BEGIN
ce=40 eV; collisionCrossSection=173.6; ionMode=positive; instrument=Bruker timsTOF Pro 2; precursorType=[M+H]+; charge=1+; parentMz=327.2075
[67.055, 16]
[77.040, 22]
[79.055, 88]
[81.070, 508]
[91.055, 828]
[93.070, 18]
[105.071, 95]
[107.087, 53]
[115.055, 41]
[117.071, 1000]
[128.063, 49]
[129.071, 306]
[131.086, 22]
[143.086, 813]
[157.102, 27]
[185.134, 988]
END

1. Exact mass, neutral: 326.1994
2. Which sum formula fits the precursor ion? C20H27N2O2+
3. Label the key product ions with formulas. 185.134 C14H17+; 117.071 C9H9+; 91.055 C7H7+
4. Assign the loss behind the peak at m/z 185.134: C6H10N2O2
5. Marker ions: 91.055 = benzyl/tropylium, 77.040 = phenyl
6. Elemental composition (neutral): C20H26N2O2
7. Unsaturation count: 9
8. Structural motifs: amide; benzene ring; pyrrolidine
9. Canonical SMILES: C1C2CCC1C(Cc1ccccc1)(C(=O)N1CCC(C(N)=O)C1)C2
